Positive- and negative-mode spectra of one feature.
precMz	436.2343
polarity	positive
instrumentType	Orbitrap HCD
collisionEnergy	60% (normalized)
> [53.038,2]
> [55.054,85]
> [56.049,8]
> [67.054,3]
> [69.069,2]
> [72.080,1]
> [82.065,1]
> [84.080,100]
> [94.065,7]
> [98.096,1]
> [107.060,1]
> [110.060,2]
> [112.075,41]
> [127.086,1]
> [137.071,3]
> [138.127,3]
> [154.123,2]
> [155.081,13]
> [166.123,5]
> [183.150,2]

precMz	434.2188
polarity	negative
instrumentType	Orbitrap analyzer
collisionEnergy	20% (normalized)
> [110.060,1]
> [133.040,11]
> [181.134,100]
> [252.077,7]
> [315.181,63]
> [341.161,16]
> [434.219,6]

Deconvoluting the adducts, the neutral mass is 435.2270 from 436.2343 as [M+H]+, 435.2261 from 434.2188 as [M-H]-.
FORMULA: C24H29N5O3
FRAGMENTS: from the [M-H]- precursor, 341.161 C18H21N4O3-; 315.181 C17H23N4O2-; 252.077 C14H10N3O2-
SMILES: O=C(Nc1ccccc1)Nc1ccc(NC(=O)N2CCCC(C(=O)NCC3CC3)C2)cc1
NAME: N3-(CYCLOPROPYLMETHYL)-N1-{4-[(PHENYLCARBAMOYL)AMINO]PHENYL}PIPERIDINE-1,3-DICARBOXAMIDE
